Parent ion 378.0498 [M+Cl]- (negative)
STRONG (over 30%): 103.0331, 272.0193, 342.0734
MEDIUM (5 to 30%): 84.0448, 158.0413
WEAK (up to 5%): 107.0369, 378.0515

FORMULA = C14H15F2N3O3S
FRAGMENTS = 342.0734 C14H14F2N3O3S-, 272.0193 C11H8F2NO3S-, 103.0331 C3H7N2S-, 84.0448 C4H6NO-
SMILES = CN=C1SC(CC(=O)Nc2ccc(OC(F)F)cc2)C(=O)N1C
INSTRUMENT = Orbitrap ID-X
COLLISION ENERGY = merged NCE 15/20/60
